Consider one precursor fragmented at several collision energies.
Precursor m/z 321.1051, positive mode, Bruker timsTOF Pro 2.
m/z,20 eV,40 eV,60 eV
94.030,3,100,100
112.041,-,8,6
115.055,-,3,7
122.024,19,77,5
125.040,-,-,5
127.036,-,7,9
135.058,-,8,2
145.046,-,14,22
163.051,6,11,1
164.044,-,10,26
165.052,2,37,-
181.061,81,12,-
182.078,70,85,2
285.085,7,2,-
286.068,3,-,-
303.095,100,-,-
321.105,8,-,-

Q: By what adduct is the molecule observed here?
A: [M+H]+
Q: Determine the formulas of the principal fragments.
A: 303.095 C16H13F2N2O2+; 182.078 C10H10F2N+; 181.061 C8H9N2O3+; 165.052 C10H7F2+; 164.044 C10H6F2+
Q: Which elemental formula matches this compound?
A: C16H14F2N2O3
Q: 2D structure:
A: O=C(c1ncccc1O)N1CC(O)CC1c1cc(F)ccc1F
Q: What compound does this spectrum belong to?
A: 2-[2-(2,5-difluorophenyl)-4-hydroxypyrrolidine-1-carbonyl]pyridin-3-ol
